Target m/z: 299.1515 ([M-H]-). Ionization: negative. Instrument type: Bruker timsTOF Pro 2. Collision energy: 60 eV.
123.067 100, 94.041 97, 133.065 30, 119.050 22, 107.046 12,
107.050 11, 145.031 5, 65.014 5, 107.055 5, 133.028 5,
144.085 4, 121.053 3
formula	C16H20N4O2
smiles	COc1ccc(CC(C)C(=O)NCc2nccc(N)n2)cc1
